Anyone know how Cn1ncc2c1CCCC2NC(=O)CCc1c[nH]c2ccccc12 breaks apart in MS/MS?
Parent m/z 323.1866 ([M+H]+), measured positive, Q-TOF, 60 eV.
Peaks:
strong (>30%): 135.092 [C8H11N2+] 94.066 [C6H8N+]
medium (5-30%): 133.077 [C8H9N2+] 130.066 [C9H8N+] 120.068 [C7H8N2+] 119.061 [C7H7N2+] 108.081 [C7H10N+] 106.066 [C7H8N+] 95.061 [C5H7N2+] 93.058 [C6H7N+] 91.055 77.039 [C6H5+]
weak (<5%): 118.066 [C8H8N+] 80.050 [C5H6N+] 67.055
CCS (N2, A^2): 167.9
